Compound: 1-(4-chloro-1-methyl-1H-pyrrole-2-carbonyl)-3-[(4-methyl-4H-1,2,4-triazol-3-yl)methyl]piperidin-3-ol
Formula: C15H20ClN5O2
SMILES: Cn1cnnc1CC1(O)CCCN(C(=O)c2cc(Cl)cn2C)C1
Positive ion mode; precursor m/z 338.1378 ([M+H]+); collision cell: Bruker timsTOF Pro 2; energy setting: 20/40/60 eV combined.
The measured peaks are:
Mass, abundance (%), assignment
87.0001, 9, 
98.0717, 9, C4H8N3+
114.0109, 14, C5H5ClN+
142.0057, 100, C6H5ClNO+
179.1295, 19, C9H15N4+
223.1193, 43, C10H15N4O2+
320.1277, 8, C15H19ClN5O+
338.1380, 64, C15H21ClN5O2+
